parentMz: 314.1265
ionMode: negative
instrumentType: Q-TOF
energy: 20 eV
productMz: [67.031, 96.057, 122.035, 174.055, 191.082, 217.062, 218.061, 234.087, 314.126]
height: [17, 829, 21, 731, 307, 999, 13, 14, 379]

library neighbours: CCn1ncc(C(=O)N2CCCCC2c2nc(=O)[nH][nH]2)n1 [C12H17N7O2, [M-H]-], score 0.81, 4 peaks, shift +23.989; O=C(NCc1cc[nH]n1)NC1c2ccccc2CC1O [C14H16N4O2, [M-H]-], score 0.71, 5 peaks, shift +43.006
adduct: [M-H]-
formula: C15H17N5O3
fragments: 217.062 C11H9N2O3-; 191.082 C10H11N2O2-; 174.055 C10H8NO2-; 96.057 C4H6N3-
smiles: CC(NC(=O)NCc1cc[nH]n1)c1ccc2c(c1)NC(=O)CO2
